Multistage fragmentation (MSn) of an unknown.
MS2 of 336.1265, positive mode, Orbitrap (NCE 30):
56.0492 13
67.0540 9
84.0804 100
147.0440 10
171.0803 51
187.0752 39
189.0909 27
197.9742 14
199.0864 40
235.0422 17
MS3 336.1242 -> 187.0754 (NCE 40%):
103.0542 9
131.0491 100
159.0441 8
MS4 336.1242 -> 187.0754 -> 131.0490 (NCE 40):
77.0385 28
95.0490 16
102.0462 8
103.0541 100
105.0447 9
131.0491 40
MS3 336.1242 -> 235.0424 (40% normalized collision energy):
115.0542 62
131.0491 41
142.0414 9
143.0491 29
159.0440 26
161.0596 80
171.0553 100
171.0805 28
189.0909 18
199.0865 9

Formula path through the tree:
C17H22NO4S+ -(C5H11NO)-> C12H11O3S+
ADDUCT	[M+H]+
FORMULA	C17H21NO4S
SMILES	CCOc1ccc2cc(S(=O)(=O)NCC3CCCO3)ccc2c1
